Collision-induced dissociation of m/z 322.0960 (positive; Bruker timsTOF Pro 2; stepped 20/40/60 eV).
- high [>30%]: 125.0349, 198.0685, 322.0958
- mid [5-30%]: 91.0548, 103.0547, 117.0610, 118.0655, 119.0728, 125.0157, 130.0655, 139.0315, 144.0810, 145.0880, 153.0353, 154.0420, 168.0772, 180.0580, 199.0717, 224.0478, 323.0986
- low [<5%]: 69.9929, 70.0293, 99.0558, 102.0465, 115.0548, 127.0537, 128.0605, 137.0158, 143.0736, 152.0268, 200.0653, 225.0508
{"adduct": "[M+H]+", "neutral_mass": "321.0880", "formula": "C15H16ClN3O3", "fragments": "224.0478 C11H11ClNO2+, 198.0685 C10H13ClNO+, 180.0580 C10H11ClN+, 168.0772 C7H10N3O2+, 144.0810 C10H10N+, 130.0655 C9H8N+, 125.0349 C5H5N2O2+, 118.0655 C8H8N+", "diagnostic_ions": "125.0157 = chlorobenzyl", "smiles": "c1ccc(C2CN(C(=O)Nc3cc(C)on3)CCO2)c(Cl)c1", "name": "2-(2-chlorophenyl)-N-(5-methyl-1,2-oxazol-3-yl)morpholine-4-carboxamide"}
